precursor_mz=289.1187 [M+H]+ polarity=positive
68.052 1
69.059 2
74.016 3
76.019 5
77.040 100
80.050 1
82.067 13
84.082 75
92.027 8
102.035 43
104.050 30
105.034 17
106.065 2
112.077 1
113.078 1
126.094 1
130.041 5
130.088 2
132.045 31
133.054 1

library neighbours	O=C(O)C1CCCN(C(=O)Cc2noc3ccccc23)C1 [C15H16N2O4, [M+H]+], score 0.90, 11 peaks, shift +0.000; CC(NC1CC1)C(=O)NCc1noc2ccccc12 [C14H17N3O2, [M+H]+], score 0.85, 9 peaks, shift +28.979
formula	C15H16N2O4
precursor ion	C15H17N2O4+
fragments	132.045 C8H6NO+, 104.050 C7H6N+, 102.035 C7H4N+, 84.082 C5H10N+, 77.040 C6H5+
name	1-[2-(1,2-benzoxazol-3-yl)acetyl]-3-methylpyrrolidine-3-carboxylic acid
smiles	C1CC(C)(C(=O)O)CN1C(=O)Cc1noc2ccccc12
instrument	Bruker timsTOF Pro 2
collision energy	60 eV
ccs	165.5
